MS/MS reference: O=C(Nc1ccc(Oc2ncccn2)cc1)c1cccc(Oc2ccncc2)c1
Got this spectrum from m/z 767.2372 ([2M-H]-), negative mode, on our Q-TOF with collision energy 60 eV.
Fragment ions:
Peak: 383.1150, Intensity: 100 | Peak: 212.0465, Intensity: 15 | Peak: 170.0615, Intensity: 14 | Peak: 134.0256, Intensity: 4 | Peak: 94.0296, Intensity: 19
